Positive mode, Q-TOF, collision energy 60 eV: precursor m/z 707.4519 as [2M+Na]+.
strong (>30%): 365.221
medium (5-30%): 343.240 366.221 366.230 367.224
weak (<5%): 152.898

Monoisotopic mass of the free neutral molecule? 342.2307. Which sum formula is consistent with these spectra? C21H30N2O2. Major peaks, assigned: 365.221 C21H30N2NaO2+.
